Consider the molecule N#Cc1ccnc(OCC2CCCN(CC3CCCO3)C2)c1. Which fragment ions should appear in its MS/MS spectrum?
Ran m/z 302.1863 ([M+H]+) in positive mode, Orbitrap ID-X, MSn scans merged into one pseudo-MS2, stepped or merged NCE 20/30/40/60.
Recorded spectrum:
43.018 16
58.065 9
67.054 5
84.081 22
85.065 5
112.112 14
123.055 17
128.107 23
182.154 100
302.186 54
